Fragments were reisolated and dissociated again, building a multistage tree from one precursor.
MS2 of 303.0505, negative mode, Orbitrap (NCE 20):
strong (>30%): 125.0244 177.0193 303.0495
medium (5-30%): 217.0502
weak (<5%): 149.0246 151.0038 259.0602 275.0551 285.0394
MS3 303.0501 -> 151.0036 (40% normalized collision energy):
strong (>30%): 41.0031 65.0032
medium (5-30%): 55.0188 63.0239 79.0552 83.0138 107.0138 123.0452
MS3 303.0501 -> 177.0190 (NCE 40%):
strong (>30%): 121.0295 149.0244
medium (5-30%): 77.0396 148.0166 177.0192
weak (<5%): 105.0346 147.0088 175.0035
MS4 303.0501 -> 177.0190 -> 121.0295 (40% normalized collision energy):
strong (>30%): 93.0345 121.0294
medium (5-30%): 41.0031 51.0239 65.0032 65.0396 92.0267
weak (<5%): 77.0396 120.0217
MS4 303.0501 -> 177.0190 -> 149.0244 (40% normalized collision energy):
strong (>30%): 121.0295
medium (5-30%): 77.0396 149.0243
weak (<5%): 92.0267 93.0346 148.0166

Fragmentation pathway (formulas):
C15H11O7- -(C8H8O3)-> C7H3O4-
C15H11O7- -(C6H6O3)-> C9H5O4- -(C2O2)-> C7H5O2-
C15H11O7- -(C6H6O3)-> C9H5O4- -(CO)-> C8H5O3-
{"adduct": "[M-H]-", "formula": "C15H12O7", "class": "Phenylpropanoids and polyketides > Flavonoids > Flavans", "smiles": "O=C1c2c(O)cc(O)cc2OC(c2c(O)cccc2O)C1O"}
